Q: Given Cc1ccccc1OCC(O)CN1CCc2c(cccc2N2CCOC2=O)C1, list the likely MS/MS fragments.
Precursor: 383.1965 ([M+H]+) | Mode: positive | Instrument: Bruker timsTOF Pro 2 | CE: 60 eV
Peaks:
91.0544 60
115.0548 73
116.0623 48
117.0645 57
130.0657 100
143.0740 77
156.0820 35
158.0971 83
202.0875 55
217.0979 32
231.1139 33
